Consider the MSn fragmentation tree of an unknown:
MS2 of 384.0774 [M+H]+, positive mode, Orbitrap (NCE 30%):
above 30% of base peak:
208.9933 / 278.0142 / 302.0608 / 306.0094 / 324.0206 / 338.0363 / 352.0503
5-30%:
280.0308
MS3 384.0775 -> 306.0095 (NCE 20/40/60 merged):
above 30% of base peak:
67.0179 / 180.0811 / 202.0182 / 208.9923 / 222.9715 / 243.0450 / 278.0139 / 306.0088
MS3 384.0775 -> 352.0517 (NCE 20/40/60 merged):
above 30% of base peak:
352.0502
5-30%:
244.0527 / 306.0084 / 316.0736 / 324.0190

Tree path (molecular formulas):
C18H20Cl2NO4+ -(C3H10O2)-> C15H10Cl2NO2+
C18H20Cl2NO4+ -(CH4O)-> C17H16Cl2NO3+
Formula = C18H19Cl2NO4
Name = felodipine
Smiles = CCOC(=O)C1=C(C)NC(C)=C(C(=O)OC)C1c1cccc(Cl)c1Cl
